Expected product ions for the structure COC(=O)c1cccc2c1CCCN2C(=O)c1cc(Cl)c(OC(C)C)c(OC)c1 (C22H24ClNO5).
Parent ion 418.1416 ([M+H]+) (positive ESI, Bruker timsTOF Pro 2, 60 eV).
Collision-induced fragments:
>30%	185.000 157.006
5-30%	190.050 141.982 130.066 129.011
CCS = 206.8
